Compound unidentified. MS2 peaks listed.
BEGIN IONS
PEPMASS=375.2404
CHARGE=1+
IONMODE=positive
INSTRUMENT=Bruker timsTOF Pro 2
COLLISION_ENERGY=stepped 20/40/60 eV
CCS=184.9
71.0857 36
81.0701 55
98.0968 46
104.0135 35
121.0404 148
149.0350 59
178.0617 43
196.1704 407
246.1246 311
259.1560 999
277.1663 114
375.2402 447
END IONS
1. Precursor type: [M+H]+
2. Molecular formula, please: C20H30N4O3
3. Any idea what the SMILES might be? CC(C)C(C)C(=O)N1CCCCC1CN(C)C(=O)c1cccc(C(N)=O)n1
